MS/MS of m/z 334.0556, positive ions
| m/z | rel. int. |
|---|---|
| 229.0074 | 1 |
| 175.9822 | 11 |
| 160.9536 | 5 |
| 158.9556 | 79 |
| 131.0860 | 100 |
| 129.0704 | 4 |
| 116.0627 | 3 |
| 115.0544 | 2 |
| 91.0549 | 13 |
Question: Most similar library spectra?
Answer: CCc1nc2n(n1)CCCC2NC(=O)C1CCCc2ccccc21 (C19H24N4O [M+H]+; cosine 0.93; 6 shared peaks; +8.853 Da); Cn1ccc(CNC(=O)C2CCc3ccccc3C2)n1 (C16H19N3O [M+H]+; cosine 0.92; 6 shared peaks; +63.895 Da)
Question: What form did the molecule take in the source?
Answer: [M+H]+
Question: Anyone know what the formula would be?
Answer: C15H16BrN3O
Question: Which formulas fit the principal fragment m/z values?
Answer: 158.9556 C4H4BrN2+, 131.0860 C10H11+, 91.0549 C7H7+
Question: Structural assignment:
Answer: O=C(NCc1[nH]ncc1Br)C1CCc2ccccc2C1
Question: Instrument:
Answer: Bruker timsTOF Pro 2
Question: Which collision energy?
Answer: 40 eV
Question: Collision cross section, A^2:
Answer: 166.4
